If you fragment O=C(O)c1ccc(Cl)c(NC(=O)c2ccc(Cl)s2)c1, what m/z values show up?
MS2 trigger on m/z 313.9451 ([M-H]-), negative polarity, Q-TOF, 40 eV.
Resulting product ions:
m/z 151.991, intensità 100 C7H3ClNO-; m/z 80.981, intensità 31 C4HS-; m/z 116.957, intensità 29 C4H2ClS-.
